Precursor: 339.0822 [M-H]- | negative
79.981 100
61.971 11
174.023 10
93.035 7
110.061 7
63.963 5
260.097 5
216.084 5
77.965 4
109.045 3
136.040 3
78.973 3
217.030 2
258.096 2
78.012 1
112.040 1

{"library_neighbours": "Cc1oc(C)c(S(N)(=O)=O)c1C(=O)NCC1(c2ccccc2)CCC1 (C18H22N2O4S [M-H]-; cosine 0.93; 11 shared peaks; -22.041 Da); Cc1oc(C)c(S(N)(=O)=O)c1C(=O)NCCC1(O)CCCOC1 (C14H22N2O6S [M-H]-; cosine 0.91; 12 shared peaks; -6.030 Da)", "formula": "C15H17FN2O4S", "groups": "amide; sulfonamide; benzene ring; furan; aryl fluoride", "smiles": "Cc1oc(C)c(S(N)(=O)=O)c1C(=O)NCCc1ccc(F)cc1", "instrument": "Bruker timsTOF Pro 2", "collision_energy": "40 eV", "ccs": "176.1"}
